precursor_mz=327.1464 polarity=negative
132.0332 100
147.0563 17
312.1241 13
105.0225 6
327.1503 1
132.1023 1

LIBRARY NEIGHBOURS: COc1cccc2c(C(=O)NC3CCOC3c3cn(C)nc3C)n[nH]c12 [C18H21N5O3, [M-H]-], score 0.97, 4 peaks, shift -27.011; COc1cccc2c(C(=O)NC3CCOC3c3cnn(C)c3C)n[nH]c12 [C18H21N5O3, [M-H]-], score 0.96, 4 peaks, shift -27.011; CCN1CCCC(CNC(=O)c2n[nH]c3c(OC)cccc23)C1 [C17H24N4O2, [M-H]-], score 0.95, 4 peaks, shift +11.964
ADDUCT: [M-H]-
CANDIDATE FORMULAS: C17H20N4O3 (+0.4 ppm), C10H25FN6OS2 (+6.5 ppm), C14H30Cl2N2S (+9.1 ppm), C9H21FN6O6 (+9.2 ppm); 44 CHNOPSFCl formulas within 10 ppm
FORMULA: C17H20N4O3
FRAGMENTS: 312.1241 C16H16N4O3-; 147.0563 C8H7N2O-; 132.0332 C7H4N2O-
SMILES: COc1cccc2c(C(=O)NC3CCC(=O)NC3C3CC3)n[nH]c12
NAME: N-[(2S,3R)-2-cyclopropyl-6-oxopiperidin-3-yl]-7-methoxy-1H-indazole-3-carboxamide
INSTRUMENT: Bruker timsTOF Pro 2
COLLISION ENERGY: 40 eV
CCS: 183.0
